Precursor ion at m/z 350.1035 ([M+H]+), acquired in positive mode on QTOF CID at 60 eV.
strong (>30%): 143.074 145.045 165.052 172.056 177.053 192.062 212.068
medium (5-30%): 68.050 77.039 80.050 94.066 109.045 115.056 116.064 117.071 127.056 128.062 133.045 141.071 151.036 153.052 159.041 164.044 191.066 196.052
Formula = C15H18F3NO3S
Name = 1-[(1-methylcyclopropyl)sulfonyl]-5-[4-(trifluoromethyl)phenyl]pyrrolidin-3-ol
Smiles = CC1(S(=O)(=O)N2CC(O)CC2c2ccc(C(F)(F)F)cc2)CC1
